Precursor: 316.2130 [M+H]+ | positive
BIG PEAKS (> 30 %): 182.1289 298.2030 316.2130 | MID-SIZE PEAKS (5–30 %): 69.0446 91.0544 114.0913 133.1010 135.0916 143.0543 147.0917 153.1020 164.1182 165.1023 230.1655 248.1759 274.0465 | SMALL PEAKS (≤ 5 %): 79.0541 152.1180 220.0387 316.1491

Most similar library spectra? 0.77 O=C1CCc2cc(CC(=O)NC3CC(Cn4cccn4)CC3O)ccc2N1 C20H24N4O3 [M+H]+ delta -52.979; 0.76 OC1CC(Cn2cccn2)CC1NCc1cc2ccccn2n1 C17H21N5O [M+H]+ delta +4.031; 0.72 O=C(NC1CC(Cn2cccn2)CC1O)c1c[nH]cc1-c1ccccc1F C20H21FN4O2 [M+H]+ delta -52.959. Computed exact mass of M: 315.2059. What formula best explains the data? C17H25N5O. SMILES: OC1CC(Cn2cccn2)CC1NCc1cc(C2CCC2)[nH]n1. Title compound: rac-(1R,2R)-2-{[(5-cyclobutyl-1H-pyrazol-3-yl)methyl]amino}-4-[(1H-pyrazol-1-yl)methyl]cyclopentan-1-ol. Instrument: Orbitrap ID-X. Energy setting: NCE 20.
